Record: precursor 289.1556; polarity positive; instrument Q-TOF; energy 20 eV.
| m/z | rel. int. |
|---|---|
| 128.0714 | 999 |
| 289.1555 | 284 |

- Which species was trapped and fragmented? [M+H]+
- Possible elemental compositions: C16H20N2O3 (+3.2 ppm), C10H21N6O2P (+6.8 ppm), C11H18F2N6O (-9.3 ppm); 21 CHNOPSFCl formulas within 10 ppm
- what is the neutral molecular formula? C16H20N2O3
- Which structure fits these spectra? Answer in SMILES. CC1Cc2ccccc2N1C(=O)CN1CCC(C(=O)O)C1
- Can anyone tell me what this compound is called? 1-[2-(2-methyl-2,3-dihydro-1H-indol-1-yl)-2-oxoethyl]pyrrolidine-3-carboxylic acid
